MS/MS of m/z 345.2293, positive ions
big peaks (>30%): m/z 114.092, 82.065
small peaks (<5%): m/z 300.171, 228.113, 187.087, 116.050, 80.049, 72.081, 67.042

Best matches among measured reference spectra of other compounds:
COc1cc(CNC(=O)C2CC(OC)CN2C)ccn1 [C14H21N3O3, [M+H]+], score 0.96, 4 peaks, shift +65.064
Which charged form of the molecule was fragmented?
[M+H]+
What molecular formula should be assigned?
C19H28N4O2
Peak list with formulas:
116.050 C8H6N+; 114.092 C6H12NO+; 82.065 C5H8N+
Assigned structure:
COC1CC(C(=O)N(CCN(C)C)Cc2cccc(C#N)c2)N(C)C1
Instrument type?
Bruker timsTOF Pro 2
Collision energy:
40 eV
CCS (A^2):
183.1
